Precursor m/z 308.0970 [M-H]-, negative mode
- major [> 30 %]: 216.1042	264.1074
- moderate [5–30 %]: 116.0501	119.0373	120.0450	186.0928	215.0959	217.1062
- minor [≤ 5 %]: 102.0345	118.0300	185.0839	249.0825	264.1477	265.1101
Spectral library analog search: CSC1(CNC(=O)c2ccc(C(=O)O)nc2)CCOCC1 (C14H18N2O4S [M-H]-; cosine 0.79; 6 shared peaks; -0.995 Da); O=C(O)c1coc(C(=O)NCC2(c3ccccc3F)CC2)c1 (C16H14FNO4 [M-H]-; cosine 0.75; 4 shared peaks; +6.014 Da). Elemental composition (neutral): C15H19NO4S. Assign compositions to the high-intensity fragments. 264.1074 C14H18NO2S-, 216.1042 C13H14NO2-, 119.0373 C7H5NO-. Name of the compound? 4-({[4-(methylsulfanyl)oxan-4-yl]methyl}carbamoyl)benzoic acid. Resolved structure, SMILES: c1cc(C(=O)O)ccc1C(=O)NCC1(SC)CCOCC1. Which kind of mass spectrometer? Bruker timsTOF Pro 2. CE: 40 eV. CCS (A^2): 185.7.
